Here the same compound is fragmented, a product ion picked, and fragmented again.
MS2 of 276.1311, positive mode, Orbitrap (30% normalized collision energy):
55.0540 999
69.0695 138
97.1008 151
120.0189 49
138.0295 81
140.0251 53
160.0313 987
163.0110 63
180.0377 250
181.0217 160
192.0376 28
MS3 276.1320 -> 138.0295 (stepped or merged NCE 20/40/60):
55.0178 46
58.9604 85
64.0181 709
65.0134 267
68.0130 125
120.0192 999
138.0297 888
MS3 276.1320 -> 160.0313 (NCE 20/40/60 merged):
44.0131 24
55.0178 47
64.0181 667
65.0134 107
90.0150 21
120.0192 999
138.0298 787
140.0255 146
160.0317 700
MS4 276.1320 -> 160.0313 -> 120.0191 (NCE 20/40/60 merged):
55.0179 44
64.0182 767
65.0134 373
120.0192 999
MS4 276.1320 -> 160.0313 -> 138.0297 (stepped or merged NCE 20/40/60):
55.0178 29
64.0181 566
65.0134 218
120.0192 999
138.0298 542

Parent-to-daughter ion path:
C12H17F3N3O+ -(C7H13F)-> C5H4F2N3O+ -(F2H2)-> C5H2N3O+
By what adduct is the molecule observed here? [M+H]+
Which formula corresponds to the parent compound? C12H16F3N3O
What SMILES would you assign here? CC(C)C1CC(NC(=O)c2[nH]ncc2C(F)(F)F)C1
